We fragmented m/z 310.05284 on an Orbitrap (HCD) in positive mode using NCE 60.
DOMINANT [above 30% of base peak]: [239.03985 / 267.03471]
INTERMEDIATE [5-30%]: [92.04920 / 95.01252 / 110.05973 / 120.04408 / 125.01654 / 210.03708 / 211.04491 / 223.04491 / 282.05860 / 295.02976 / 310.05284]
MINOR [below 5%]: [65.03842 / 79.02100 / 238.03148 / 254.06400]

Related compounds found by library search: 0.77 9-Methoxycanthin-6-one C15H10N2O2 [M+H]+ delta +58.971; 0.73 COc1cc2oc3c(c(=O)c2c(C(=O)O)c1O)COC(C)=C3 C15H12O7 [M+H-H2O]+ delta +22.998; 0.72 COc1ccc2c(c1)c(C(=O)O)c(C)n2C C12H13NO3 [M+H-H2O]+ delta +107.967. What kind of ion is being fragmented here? [M+H]+. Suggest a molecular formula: C17H11NO3S. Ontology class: Coumarins and derivatives. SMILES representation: COc1ccc2oc(=O)c(-c3nc4ccccc4s3)cc2c1.
